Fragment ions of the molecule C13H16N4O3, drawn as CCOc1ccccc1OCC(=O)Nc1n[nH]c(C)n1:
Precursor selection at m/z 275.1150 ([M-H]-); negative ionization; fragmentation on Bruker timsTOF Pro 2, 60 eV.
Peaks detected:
             m/e    Rel. Int. (%)
=================================
          91.019                6
          97.053                3
         108.022               89
         109.031              100
         110.043                3
         118.030                2
         123.031               49
         132.032                3
         137.045                2
